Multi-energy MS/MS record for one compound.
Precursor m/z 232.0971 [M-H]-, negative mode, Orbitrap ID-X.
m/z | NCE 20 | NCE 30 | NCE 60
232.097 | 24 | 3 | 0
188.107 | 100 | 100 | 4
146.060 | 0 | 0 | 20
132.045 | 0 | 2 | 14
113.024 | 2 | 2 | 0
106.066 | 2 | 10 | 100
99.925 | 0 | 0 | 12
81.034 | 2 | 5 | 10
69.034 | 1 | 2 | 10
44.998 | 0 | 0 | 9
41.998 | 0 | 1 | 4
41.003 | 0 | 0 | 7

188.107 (C12H14NO-) rules the low-energy spectrum, and 106.066 (C7H8N-) rules the high-energy one.
Fragment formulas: 188.107 C12H14NO-; 146.060 C9H8NO-; 132.045 C8H6NO-; 106.066 C7H8N-; 69.034 C4H5O-
What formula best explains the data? C13H15NO3
Structure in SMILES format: Cc1ccccc1N1CC(C(=O)O)CCC1=O
